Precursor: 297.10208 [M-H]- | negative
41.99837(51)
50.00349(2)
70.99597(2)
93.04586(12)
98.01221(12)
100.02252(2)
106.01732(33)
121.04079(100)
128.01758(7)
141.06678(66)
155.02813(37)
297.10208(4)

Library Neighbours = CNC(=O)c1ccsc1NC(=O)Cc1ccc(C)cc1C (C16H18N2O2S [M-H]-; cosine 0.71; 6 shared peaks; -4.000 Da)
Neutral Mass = 298.1100
Formula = C12H18N4O3S
Precursor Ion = C12H17N4O3S-
Fragments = 155.02813 C6H7N2OS-; 141.06678 C6H9N2O2-; 128.01758 C5H6NOS-; 121.04079 C6H5N2O-; 98.01221 C3H2N2O2-; 93.04586 C5H5N2-; 41.99837 CNO-
Groups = amide; urea; thiophene
Smiles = CNC(=O)c1ccsc1NC(=O)NC(C(N)=O)C(C)C
Instrument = Orbitrap ID-X, MSn scans merged into one pseudo-MS2
Collision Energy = stepped or merged NCE 15/20/40/60
